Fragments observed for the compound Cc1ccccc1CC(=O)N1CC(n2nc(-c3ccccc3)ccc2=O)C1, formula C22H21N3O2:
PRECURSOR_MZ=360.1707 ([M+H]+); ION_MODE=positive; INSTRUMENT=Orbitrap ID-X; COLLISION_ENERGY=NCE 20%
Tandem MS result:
56.0494 8
105.0700 6
158.0596 4
173.0711 15
188.1069 69
211.0866 18
228.1131 25
229.0972 73
360.1699 100
